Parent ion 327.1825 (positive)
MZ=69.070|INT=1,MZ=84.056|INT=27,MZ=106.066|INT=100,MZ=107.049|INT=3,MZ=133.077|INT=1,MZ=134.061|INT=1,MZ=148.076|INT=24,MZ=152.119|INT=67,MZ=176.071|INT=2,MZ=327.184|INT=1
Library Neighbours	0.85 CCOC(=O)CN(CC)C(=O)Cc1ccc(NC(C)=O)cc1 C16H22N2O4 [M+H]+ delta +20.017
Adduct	[M+H]+
Neutral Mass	326.1743
Formula	C18H22N4O2
Smiles	CC(=O)Nc1ccc(CC(=O)Nc2cc(C3CCCC3)[nH]n2)cc1
Instrument	Bruker timsTOF Pro 2
Collision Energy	40 eV
Ccs	186.7
